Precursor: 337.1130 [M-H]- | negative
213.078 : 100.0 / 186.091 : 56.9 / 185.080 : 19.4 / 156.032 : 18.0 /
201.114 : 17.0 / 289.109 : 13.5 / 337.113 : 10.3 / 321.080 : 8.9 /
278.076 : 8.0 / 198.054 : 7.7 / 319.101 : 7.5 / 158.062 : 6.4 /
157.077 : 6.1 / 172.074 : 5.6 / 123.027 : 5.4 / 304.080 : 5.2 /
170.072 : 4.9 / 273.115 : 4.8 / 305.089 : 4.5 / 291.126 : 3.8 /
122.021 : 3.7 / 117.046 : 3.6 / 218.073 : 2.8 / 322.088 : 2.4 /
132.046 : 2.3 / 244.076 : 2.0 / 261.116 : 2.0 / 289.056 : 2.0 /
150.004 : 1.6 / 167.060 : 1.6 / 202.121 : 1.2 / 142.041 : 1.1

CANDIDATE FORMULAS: C18H18N4OS (+0.4 ppm), C16H23N2O2PS (-4.5 ppm), C18H15FN4O2 (+7.0 ppm); 69 CHNOPSFCl formulas within 10 ppm
FORMULA: C18H18N4OS
GROUPS: amide, thioether, benzene ring
SMILES: CCc1n[nH]c(-c2ccccc2NC(=O)c2ccccc2SC)n1
NAME: N-[2-(3-ethyl-1H-1,2,4-triazol-5-yl)phenyl]-2-(methylsulfanyl)benzamide
INSTRUMENT: Bruker timsTOF Pro 2
COLLISION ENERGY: 40 eV
CCS: 182.8
